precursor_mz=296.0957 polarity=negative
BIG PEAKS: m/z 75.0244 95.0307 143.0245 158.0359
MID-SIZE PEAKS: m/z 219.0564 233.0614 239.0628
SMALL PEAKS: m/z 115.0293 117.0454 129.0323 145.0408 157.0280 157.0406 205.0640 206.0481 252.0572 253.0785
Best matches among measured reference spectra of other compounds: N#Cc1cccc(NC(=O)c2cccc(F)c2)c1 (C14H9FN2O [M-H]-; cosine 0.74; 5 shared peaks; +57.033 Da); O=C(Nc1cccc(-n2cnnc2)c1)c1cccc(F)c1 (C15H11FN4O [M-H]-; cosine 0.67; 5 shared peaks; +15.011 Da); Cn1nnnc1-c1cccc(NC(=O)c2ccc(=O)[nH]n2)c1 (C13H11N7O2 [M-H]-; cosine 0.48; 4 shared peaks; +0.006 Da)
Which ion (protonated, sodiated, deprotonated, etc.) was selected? [M-H]-
Neutral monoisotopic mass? 297.1026
Possible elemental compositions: C15H12FN5O (+1.3 ppm), C14H19NO4S (-1.7 ppm), C8H20N5O3PS (+1.8 ppm), C11H18ClF2N3O2 (-8.7 ppm); 30 CHNOPSFCl formulas within 10 ppm
Based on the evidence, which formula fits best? C15H12FN5O
Precursor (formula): C15H11FN5O-
What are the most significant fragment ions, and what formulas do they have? 95.0307 C6H4F-, 75.0244 C6H3-
Identify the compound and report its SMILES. Cn1nnnc1-c1cccc(NC(=O)c2ccccc2F)c1
Instrument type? Bruker timsTOF Pro 2
Energy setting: 40 eV
CCS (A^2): 168.7
